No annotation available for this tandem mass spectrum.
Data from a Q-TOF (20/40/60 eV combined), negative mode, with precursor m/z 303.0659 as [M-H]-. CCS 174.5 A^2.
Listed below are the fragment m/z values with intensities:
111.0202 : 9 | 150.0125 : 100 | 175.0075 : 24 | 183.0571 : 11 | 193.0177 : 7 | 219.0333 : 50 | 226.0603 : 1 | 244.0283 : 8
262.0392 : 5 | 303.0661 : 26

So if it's [M-H]-, the molecule itself is 303.0659 + 1.0073 = 304.0732 Da.
Mass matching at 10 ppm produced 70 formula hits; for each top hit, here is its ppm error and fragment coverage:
C14H13ClN4O2 +1.6 ppm, 100%
C10H14FN4O4P -1.6 ppm, 100%
C13H13N4O3P +2.1 ppm, 100%
C12H9FN6O3 +3.8 ppm, 100%
C10H11F3N6S +4.5 ppm, 96%
No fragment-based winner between C14H13ClN4O2 and C13H13N4O3P; C14H13ClN4O2 is assigned (+1.6 ppm, RDBE 10).
My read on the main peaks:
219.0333 C11H8ClN2O-, loss of C3H4N2O
193.0177 C9H6ClN2O-, loss of C5H6N2O
183.0571 C11H7N2O-, loss of C3H5ClN2O
175.0075 C9H4ClN2-, loss of C5H8N2O2
150.0125 C8H5ClN-, loss of C6H7N3O2
Interpreted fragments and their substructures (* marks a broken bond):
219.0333 *C(C)NC(=O)c1[nH]c2ccccc2c1Cl
193.0177 *NC(=O)c1[nH]c2ccccc2c1Cl
183.0571 *c1c(C(=O)NC(*)C)[nH]c2ccccc12
150.0125 *c1[nH]c2ccccc2c1Cl
Assigned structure Cc1noc(C(C)NC(=O)c2[nH]c3ccccc3c2Cl)n1; molecular formula C14H13ClN4O2.
